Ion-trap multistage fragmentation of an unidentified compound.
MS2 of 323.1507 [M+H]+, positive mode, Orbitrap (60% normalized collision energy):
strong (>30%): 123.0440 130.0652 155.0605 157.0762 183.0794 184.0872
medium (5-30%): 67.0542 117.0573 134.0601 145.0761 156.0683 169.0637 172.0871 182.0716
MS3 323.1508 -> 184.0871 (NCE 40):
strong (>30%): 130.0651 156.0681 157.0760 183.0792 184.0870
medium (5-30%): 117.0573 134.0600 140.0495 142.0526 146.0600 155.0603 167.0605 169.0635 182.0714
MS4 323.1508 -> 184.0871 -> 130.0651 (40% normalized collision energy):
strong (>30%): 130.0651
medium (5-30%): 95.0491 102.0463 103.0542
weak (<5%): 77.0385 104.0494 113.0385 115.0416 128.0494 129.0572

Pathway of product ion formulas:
C18H19N4O2+ -(C7H9NO2)-> C11H10N3+ -(C2H2N2)-> C9H8N+
{"formula": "C18H18N4O2", "smiles": "Cc1cc(C(=O)N2CCc3[nH]cnc3C2c2cccnc2)oc1C"}
